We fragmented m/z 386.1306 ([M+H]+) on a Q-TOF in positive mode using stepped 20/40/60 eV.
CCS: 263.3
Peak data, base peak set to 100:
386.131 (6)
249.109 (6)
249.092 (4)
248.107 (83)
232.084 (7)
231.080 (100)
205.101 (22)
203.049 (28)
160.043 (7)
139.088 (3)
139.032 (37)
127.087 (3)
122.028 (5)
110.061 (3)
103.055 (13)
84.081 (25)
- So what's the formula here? C17H24ClN3O3S
- SMILES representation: C1CCN(C2CCN(C(=O)NC(C)c3ccc(Cl)cc3)CC2)S1(=O)=O
